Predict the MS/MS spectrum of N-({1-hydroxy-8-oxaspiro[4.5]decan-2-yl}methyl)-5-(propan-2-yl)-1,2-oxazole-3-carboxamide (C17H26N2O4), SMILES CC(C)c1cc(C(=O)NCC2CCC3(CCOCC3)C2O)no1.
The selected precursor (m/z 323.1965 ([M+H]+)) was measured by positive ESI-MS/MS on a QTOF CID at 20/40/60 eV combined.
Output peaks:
dominant [>30%]: m/z 91.0552 [C7H7+], 105.0707 [C8H9+], 107.0864 [C8H11+], 133.1020 [C10H13+], 138.0558 [C7H8NO2+], 151.1127 [C10H15O+], 155.0822 [C7H11N2O2+], 305.1865 [C17H25N2O3+]
intermediate [5-30%]: m/z 77.0397 [C6H5+], 79.0554 [C6H7+], 93.0708 [C7H9+], 121.1020 [C9H13+], 167.0823 [C8H11N2O2+], 323.1972 [C17H27N2O4+]
CCS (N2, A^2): 181.1
